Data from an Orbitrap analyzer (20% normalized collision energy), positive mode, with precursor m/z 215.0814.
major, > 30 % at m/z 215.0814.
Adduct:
[M+H]+
Formula:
C12H10N2O2
